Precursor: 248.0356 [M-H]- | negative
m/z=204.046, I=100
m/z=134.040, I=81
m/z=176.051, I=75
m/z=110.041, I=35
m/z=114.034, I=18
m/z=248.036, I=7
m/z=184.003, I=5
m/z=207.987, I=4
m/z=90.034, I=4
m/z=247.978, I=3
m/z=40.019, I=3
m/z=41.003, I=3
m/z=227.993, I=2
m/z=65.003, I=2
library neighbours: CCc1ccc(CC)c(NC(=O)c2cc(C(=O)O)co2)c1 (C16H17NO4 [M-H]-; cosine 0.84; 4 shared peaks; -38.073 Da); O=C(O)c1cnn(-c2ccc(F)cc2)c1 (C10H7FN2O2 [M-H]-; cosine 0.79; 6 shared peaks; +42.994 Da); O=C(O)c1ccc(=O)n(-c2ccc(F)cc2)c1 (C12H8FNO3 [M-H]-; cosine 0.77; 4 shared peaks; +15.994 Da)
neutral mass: 249.0437
candidate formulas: C15H7NO3 (+1.1 ppm), C13H9F2NS (+2.0 ppm), C12H8FNO4 (-3.5 ppm), C10H8ClN5O (+4.6 ppm), C5H13F2N3O2S2 (+4.6 ppm); 13 CHNOPSFCl formulas within 5 ppm
formula: C12H8FNO4
rdbe: 9
smiles: O=C(O)c1coc(C(=O)Nc2cccc(F)c2)c1
instrument: Orbitrap ID-X
collision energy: merged NCE 15/20/60
